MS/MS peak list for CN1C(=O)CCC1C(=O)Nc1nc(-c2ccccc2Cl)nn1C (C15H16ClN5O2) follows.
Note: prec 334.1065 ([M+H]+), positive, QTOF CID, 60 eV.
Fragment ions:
	70.066 (0.134) "C4H8N+"
	98.060 (1.000) "C5H8NO+"
	126.011 (0.035)
	131.061 (0.049)
	132.068 (0.079)
	138.011 (0.118)
	140.027 (0.039)
	152.014 (0.075)
	158.059 (0.044)
	167.038 (0.147)
	194.036 (0.050) "C11H4N3O+"
	209.059 (0.271)
Ion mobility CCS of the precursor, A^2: 178.3
